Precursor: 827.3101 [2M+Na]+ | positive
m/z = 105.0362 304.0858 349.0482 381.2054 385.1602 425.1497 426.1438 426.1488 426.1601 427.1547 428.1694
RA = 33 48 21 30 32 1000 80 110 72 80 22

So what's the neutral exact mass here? 402.1613. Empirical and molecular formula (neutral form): C21H26N2O4S. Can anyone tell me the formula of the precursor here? C42H52N4NaO8S2+. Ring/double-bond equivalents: 10. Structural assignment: COCc1cccc(CNC(=O)c2cccc(S(=O)(=O)NC3CCCC3)c2)c1. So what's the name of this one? 3-(cyclopentylsulfamoyl)-N-{[3-(methoxymethyl)phenyl]methyl}benzamide. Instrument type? Bruker timsTOF Pro 2. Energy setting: 60 eV. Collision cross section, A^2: 272.3.
